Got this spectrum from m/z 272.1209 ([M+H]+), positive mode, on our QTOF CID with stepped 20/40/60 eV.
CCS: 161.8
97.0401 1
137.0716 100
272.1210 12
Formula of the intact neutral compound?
C12H15F2N3O2
Give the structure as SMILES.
O=C(NCc1cc2n(n1)CCCO2)C1CC1C(F)F
Molecule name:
(1S,2S)-2-(difluoromethyl)-N-({5H,6H,7H-pyrazolo[3,2-b][1,3]oxazin-2-yl}methyl)cyclopropane-1-carboxamide
